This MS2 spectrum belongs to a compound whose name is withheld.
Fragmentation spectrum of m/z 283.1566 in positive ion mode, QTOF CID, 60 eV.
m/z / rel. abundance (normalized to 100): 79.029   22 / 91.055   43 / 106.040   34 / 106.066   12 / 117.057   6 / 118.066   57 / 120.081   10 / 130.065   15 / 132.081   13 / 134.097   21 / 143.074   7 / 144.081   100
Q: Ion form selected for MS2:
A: [M+H]+
Q: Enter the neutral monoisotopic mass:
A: 282.1481
Q: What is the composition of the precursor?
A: C16H19N4O+
Q: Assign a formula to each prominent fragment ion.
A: 144.081 C10H10N+, 118.066 C8H8N+, 106.040 C5H4N3+, 91.055 C7H7+, 79.029 C4H3N2+
Q: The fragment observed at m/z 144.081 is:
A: C10H10N+
Q: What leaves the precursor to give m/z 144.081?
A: C6H9N3O
Q: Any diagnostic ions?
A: 91.055 = benzyl/tropylium
Q: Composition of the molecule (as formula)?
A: C16H18N4O
Q: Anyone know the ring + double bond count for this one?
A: 10
Q: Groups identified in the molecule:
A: amide, aniline nitrogen, benzene ring
Q: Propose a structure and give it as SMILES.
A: CC1CN(C)c2ccccc2CN1C(=O)c1cnccn1
Q: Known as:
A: 1,3-dimethyl-4-(pyrazine-2-carbonyl)-2,3,4,5-tetrahydro-1H-1,4-benzodiazepine
